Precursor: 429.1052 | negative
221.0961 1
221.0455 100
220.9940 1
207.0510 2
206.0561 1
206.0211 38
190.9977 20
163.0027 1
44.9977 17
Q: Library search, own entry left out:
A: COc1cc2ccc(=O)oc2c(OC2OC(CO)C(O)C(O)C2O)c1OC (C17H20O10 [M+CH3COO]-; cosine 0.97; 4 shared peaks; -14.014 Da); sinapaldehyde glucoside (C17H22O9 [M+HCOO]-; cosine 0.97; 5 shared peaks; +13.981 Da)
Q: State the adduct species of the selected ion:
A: [M+HCOO]-
Q: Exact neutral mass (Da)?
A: 384.1056
Q: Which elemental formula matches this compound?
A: C17H20O10
Q: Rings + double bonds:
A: 8
Q: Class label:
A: Coumarin glycosides
Q: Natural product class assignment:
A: Shikimates and Phenylpropanoids; Coumarins
Q: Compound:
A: Calycanthoside
Q: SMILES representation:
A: C1(O)C(Oc2c(OC)cc3ccc(=O)oc3c2OC)OC(CO)C(O)C1O
Q: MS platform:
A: Orbitrap ID-X
Q: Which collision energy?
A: stepped or merged NCE 15/20/60
